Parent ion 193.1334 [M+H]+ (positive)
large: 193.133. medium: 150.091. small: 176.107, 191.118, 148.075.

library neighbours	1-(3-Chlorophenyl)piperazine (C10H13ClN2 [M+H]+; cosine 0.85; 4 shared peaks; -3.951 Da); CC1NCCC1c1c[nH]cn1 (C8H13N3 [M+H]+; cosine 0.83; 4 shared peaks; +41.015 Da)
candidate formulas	C11H16N2O (-0.7 ppm)
formula	C11H16N2O
smiles	COc1cccc(N2CCNCC2)c1
name	1-(3-Methoxyphenyl)piperazine
instrument	Orbitrap ID-X
collision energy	20% (normalized)
